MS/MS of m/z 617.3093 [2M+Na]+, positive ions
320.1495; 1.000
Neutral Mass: 297.1590
Formula: C16H19N5O
Instrument: Bruker timsTOF Pro 2
Collision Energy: stepped 20/40/60 eV
Ccs: 230.1
